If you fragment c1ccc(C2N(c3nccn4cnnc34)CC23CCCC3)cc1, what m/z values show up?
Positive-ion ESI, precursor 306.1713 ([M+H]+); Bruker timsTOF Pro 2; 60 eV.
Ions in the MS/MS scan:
big peaks | 94.040; 121.051 [C5H5N4+]
mid-size peaks | 67.029; 82.040; 91.054 [C7H7+]; 109.051; 115.054 [C9H7+]; 127.055 [C10H7+]; 128.062 [C10H8+]; 129.069 [C10H9+]; 136.062 [C5H6N5+]; 148.062 [C6H6N5+]
small peaks | 77.038 [C6H5+]; 99.026; 117.071 [C9H9+]; 120.042 [C5H4N4+]
Collision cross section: 173.9
